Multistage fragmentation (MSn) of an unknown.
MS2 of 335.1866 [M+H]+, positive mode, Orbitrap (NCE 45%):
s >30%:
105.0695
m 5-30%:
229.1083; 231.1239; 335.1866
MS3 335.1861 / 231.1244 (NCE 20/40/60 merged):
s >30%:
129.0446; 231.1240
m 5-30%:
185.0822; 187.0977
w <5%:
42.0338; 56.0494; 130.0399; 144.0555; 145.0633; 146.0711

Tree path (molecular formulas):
C20H23N4O+, minus C8H8 gives C12H15N4O+
FORMULA	C20H22N4O
SMILES	Cc1ccc(CNc2nnc(N3CCOCC3)c3ccccc23)cc1
NAME	N-[(4-METHYLPHENYL)METHYL]-4-(MORPHOLIN-4-YL)PHTHALAZIN-1-AMINE
